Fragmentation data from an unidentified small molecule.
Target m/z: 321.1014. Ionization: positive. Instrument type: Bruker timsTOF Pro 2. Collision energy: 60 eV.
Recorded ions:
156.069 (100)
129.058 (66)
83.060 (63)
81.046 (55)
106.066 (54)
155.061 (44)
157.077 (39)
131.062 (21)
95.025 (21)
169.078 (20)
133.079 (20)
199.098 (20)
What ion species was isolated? [M+H]+. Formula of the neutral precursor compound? C14H16N4O3S. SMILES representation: O=S(C)(=O)N1CCc2c(NC(=O)c3ccnn3C)cccc21. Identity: N-(1-methanesulfonyl-2,3-dihydro-1H-indol-4-yl)-1-methyl-1H-pyrazole-5-carboxamide.
